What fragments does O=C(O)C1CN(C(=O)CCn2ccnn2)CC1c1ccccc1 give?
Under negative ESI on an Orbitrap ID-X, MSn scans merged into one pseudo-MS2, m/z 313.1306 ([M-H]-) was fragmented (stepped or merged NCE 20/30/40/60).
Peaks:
strong (>30%): 68.0250 70.0297 117.0709 190.0873 244.0974
medium (5-30%): 41.9983 111.0563 139.0621 313.1301
weak (<5%): 41.0143 115.0553 146.0977
